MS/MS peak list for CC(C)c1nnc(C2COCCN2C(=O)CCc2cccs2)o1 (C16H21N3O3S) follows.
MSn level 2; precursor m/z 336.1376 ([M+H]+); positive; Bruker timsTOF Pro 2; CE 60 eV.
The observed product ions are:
86.0601 100
97.0109 77
99.0064 4
111.0266 2
113.0714 41
CCS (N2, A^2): 172.8
